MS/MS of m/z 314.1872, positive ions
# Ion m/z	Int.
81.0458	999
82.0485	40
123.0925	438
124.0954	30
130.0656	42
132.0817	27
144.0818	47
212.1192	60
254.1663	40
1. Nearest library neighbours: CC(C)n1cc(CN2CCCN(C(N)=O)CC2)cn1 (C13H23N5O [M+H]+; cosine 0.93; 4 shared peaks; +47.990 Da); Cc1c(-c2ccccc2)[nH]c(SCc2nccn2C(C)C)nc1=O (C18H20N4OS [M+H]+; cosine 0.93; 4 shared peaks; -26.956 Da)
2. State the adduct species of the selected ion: [M+H]+
3. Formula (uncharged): C18H23N3O2
4. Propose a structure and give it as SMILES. COC(=O)C1CCN(Cc2ccn(C(C)C)n2)c2ccccc21
5. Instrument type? Bruker timsTOF Pro 2
6. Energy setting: 40 eV
7. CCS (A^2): 168.4
